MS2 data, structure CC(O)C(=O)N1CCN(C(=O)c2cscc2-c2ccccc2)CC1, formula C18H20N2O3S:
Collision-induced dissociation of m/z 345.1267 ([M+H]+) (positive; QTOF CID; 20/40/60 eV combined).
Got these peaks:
115.0552(33.9); 159.0273(17.6) <C10H7S+>; 187.0220(100.0) <C11H7OS+>; 259.0426(2.2); 345.1271(7.6) <C18H21N2O3S+>.
Collision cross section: 178.1
